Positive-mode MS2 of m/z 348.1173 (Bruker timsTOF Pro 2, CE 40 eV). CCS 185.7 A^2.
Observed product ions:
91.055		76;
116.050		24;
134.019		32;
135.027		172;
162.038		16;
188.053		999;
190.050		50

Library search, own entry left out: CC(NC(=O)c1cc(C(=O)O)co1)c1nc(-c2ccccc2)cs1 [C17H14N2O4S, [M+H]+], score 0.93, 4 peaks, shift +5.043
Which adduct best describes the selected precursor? [M+H]+
Formula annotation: C20H17N3OS
Any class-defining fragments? 91.055 = benzyl/tropylium
Identify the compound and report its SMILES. c1(C(C)NC(=O)Cc2ccc(C#N)cc2)nc(-c2ccccc2)cs1
